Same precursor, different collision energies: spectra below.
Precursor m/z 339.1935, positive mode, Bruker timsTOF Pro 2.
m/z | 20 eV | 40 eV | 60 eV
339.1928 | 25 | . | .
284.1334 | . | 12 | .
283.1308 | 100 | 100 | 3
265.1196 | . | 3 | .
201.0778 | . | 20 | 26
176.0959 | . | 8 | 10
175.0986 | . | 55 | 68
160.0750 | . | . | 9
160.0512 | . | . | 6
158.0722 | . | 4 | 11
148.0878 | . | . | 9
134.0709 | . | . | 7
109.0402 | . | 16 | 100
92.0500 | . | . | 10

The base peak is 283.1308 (C14H15N6O+) when the collision energy is low and 109.0402 (C5H5N2O+) when it is high.
{"adduct": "[M+H]+", "formula": "C18H22N6O", "name": "1-tert-butyl-5-methyl-N-[3-(4-methyl-4H-1,2,4-triazol-3-yl)phenyl]-1H-pyrazole-4-carboxamide", "smiles": "Cc1c(C(=O)Nc2cccc(-c3nncn3C)c2)cnn1C(C)(C)C"}
